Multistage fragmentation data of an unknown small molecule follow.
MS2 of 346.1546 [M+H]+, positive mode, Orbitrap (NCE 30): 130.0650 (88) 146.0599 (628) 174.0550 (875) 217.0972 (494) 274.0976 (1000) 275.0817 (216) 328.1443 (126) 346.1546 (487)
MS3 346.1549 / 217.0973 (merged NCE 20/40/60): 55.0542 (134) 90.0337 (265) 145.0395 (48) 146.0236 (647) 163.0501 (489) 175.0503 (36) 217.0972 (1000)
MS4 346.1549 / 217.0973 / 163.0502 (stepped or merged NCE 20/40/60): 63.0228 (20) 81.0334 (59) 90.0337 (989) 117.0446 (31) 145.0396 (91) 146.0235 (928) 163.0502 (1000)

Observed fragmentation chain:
C21H20N3O2+, minus C9H7N gives C12H13N2O2+, minus C4H6 gives C8H7N2O2+
Question: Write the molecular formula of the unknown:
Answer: C21H19N3O2
Question: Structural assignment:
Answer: CCC1COC(c2ccccc2NC(=O)c2ccc3ccccc3n2)=N1
